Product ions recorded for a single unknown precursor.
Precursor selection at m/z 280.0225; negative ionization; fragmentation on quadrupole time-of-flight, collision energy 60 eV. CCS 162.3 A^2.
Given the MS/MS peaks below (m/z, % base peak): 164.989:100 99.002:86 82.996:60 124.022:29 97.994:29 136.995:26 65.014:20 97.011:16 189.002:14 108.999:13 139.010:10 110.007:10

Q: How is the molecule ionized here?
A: [M-H]-
Q: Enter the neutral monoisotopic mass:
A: 281.0293
Q: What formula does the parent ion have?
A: C11H10N3O2S2-
Q: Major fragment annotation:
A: 164.989 C7H3NO2S-; 99.002 C3H3N2S-; 82.996 C4H3S-
Q: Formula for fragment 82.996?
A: C4H3S-
Q: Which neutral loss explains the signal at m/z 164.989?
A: C4H7N2S
Q: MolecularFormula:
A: C11H11N3O2S2
Q: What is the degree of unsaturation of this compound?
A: 8
Q: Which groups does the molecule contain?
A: amide; thiophene; thiazole
Q: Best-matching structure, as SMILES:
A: CN(CC(=O)Nc1nccs1)C(=O)c1ccsc1
